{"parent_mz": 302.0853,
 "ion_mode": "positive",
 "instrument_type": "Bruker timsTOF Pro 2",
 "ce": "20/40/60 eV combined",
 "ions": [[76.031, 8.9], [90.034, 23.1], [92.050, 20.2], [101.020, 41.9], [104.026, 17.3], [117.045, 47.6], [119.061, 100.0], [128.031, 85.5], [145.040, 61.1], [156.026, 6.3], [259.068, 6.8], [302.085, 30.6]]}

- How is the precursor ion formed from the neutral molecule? [M+H]+
- Formula: C14H9F2N5O
- Annotation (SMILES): O=C(Nc1ccc(F)cc1F)c1ccc(-n2cnnn2)cc1
- What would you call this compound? N-(2,4-difluorophenyl)-4-(1H-1,2,3,4-tetrazol-1-yl)benzamide
